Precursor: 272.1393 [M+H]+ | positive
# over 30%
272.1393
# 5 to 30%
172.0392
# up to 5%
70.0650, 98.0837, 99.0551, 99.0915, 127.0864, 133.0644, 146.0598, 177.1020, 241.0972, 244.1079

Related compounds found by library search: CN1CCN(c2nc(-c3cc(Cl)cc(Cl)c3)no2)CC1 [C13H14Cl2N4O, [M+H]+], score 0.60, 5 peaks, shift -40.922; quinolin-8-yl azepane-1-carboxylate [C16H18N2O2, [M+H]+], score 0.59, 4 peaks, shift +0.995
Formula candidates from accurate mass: C15H17N3O2 (-0.2 ppm), C12H21ClF3N (+2.1 ppm), C8H17N9S (-2.7 ppm), C10H20F3N3S (-3.6 ppm), C12H18FN3O3 (-4.4 ppm); 10 CHNOPSFCl formulas within 5 ppm
Formula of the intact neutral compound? C15H17N3O2
What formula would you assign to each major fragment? 172.0392 C10H6NO2+; 127.0864 C6H11N2O+; 99.0915 C5H11N2+
Any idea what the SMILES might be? CN(C(=O)c1cc(=O)[nH]c2ccccc12)C1CCNC1
Instrument: Orbitrap ID-X
CE: 20% (normalized)
